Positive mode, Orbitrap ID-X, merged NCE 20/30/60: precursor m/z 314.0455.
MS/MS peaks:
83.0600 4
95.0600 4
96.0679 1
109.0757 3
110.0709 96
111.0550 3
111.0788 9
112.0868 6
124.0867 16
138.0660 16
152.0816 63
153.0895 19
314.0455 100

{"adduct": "[M+H]+", "formula": "C13H13Cl2N3O2", "smiles": "Cc1cc(NC(=O)COc2ccc(Cl)cc2Cl)n(C)n1"}
